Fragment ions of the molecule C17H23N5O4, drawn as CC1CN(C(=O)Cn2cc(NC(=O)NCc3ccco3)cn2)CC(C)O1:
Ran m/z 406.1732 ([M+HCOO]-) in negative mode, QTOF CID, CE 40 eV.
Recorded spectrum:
81.033	16	C5H5O-
95.025	9	C4H3N2O-
96.045	100	C5H6NO-
122.036	71	C5H4N3O-
140.046	31
156.104	26	C8H14NO2-
166.026	6
237.136	44	C11H17N4O2-
Collision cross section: 197.2
